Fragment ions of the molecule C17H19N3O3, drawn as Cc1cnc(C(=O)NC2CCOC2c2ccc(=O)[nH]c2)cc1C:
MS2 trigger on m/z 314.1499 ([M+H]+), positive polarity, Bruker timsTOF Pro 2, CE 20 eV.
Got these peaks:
296.140[100%] [C17H18N3O2+]
314.151[55%] [C17H20N3O3+]
163.087[48%] [C9H11N2O+]
134.061[38%] [C8H8NO+]
219.113[26%] [C12H15N2O2+]
284.140[23%] [C16H18N3O2+]
152.071[23%] [C8H10NO2+]
CCS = 182.8
